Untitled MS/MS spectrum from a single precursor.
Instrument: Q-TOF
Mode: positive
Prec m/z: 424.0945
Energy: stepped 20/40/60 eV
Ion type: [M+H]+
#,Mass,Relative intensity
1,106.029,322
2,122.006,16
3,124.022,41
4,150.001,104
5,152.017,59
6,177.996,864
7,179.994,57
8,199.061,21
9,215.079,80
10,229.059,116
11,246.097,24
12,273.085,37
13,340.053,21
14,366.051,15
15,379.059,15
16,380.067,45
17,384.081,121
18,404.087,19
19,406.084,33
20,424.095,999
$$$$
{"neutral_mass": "423.0864", "precursor_ion": "C19H17F3N3O3S+", "fragments": "384.081 C19H15FN3O3S+, 229.059 C10H8F3N2O+, 215.079 C10H10F3N2+, 152.017 C7H6NOS+, 150.001 C7H4NOS+", "formula": "C19H16F3N3O3S", "rdbe": "12", "groups": "amide, aniline nitrogen, benzene ring, morpholine, furan, thiazole, trifluoromethyl", "smiles": "O=C(Nc1ccc(N2CCOCC2)cc1C(F)(F)F)c1csc(-c2ccco2)n1"}
